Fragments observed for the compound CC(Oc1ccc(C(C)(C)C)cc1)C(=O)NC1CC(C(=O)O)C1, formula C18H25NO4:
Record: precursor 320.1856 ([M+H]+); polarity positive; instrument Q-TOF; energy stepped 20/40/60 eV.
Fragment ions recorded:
320.1865:18 C18H26NO4+ / 302.1759:75 C18H24NO3+ / 246.1130:12 C14H16NO3+ / 205.1231:15 C13H17O2+ / 177.1282:84 C12H17O+ / 153.0788:30 C8H11NO2+ / 152.0711:24 C8H10NO2+ / 125.0840:14 C7H11NO+ / 124.0763:14 C7H10NO+ / 105.0703:20 C8H9+ /
98.0605:100 C5H8NO+ / 91.0546:20 C7H7+
Ion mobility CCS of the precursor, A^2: 187.8
